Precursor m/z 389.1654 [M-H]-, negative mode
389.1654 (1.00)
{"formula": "C19H26N4O3S", "smiles": "O=S(=O)(NCC)c1ccc(C)c(C(=O)N2CCCCC2c2ccnn2C)c1", "instrument": "Orbitrap ID-X", "collision_energy": "NCE 20"}
